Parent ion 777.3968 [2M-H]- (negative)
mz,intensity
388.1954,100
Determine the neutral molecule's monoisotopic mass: 389.2027. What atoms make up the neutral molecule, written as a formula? C20H25F2N5O. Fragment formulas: 388.1954 C20H24F2N5O-. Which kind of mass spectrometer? Bruker timsTOF Pro 2. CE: 20 eV. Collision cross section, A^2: 269.4.
